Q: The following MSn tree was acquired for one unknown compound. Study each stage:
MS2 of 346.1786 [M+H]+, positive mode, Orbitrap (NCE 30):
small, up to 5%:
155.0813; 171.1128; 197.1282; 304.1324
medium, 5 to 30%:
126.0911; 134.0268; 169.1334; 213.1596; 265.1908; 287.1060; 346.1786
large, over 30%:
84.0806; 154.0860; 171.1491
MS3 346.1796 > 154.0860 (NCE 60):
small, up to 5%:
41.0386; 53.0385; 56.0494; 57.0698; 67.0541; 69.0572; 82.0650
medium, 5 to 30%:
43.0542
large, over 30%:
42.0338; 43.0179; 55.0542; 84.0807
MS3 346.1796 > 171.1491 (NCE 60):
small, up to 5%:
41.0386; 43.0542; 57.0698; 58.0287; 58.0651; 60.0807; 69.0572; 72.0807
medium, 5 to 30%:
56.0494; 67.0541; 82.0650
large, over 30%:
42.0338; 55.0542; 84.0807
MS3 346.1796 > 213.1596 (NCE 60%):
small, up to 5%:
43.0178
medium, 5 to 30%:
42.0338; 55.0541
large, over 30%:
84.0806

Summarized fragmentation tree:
C15H28N3O4S+ -(C7H16N2O2S)-> C8H12NO2+
C15H28N3O4S+ -(C6H9NO3S)-> C9H19N2O+
C15H28N3O4S+ -(C4H7NO2S)-> C11H21N2O2+
Determine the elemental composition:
C15H27N3O4S
Putative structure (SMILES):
CC(C)N1C(=O)CN(C(=O)CC2(C)CCS(=O)(=O)N2)CC1(C)C
